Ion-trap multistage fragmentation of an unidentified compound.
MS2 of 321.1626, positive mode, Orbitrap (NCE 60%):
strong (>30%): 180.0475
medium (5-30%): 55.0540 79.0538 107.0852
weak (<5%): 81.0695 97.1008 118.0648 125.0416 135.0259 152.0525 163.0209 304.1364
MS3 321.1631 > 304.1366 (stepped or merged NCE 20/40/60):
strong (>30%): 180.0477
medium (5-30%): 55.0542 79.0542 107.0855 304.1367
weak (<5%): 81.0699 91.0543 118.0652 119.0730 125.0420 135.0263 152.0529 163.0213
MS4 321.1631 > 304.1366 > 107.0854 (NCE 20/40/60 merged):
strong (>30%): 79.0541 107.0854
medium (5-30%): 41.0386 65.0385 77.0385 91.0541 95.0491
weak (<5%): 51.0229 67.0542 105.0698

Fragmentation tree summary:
C17H25N2O2S+ -(H3N)-> C17H22NO2S+ -(C9H11NO2S)-> C8H11+
1. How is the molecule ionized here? [M+H]+
2. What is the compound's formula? C17H24N2O2S
3. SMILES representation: NC(=O)c1c(NC(=O)CCC2CCCC2)sc2c1CCCC2
